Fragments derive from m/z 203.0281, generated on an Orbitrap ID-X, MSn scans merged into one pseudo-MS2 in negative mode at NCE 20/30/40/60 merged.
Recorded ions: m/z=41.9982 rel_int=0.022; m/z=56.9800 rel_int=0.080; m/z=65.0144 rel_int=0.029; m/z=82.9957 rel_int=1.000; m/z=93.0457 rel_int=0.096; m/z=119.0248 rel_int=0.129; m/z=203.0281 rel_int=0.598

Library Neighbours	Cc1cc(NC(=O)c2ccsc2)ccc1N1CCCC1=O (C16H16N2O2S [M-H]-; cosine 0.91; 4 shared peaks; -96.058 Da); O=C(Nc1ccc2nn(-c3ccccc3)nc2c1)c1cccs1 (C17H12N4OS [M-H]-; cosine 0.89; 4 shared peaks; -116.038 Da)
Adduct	[M-H]-
Candidate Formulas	C8H10FO3P (+1.1 ppm), C10H8N2OS (-1.8 ppm), C4H11Cl2FN4 (+4.4 ppm); 8 CHNOPSFCl formulas within 5 ppm
Formula	C10H8N2OS
Class	Thiophenes / Thiophene carboxylic acids and derivatives
Smiles	O=C(Nc1cccnc1)c1cccs1
